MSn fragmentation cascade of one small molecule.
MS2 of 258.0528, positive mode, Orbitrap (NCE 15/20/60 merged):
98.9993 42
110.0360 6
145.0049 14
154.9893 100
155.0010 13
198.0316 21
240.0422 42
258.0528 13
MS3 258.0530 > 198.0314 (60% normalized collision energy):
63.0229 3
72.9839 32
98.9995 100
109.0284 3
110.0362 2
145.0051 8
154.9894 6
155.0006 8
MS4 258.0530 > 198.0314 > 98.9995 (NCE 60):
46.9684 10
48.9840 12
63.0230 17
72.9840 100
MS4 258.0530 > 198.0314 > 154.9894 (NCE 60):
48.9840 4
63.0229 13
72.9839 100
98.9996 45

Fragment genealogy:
C11H13ClNO4+ -(C2H4O2)-> C9H9ClNO2+ -(C4H5NO2)-> C5H4Cl+
C11H13ClNO4+ -(C2H4O2)-> C9H9ClNO2+ -(C2H5N)-> C7H4ClO2+
ADDUCT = [M+H]+
FORMULA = C11H12ClNO4
SMILES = CN(CCC(=O)O)C(=O)c1cc(O)ccc1Cl
